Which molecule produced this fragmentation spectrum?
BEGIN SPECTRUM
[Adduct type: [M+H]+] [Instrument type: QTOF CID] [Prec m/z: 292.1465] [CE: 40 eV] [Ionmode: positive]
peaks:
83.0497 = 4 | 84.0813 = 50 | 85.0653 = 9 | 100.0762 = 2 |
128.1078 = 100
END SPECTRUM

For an [M+H]+ ion, the uncharged species has mass 292.1465 - 1.0073 = 291.1392 Da.
Taking C15H18FN3O2 from the 19 candidates at 10 ppm (+3.2 ppm error, RDBE 8).
Working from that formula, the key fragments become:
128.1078 C7H14NO+, loss of C8H5FN2O
85.0653 C5H9O+, loss of C10H10FN3O
84.0813 C5H10N+, loss of C10H9FN2O2
83.0497 C5H7O+, loss of C10H12FN3O
Explained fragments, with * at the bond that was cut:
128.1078 *CN(C)CC1CCCO1
85.0653 *CC1CCCO1
83.0497 *CC1CCCO1
Hence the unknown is C(C1CCCO1)N(C)Cc1nc(-c2ccccc2F)no1, corresponding to C15H18FN3O2.
